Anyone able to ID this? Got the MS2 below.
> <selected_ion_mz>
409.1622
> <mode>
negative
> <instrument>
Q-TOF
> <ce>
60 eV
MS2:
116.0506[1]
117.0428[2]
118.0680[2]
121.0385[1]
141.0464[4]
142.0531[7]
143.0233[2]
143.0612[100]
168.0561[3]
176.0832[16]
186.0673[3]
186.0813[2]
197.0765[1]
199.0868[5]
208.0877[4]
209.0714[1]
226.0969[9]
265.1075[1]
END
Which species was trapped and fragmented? [M+HCOO]-. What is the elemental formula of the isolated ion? C20H21N6O4-. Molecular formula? C19H20N6O2. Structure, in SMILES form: c1cnn(-c2ccc(C(=O)NC3CCC(=O)NC3c3ccnn3C)cc2)c1.
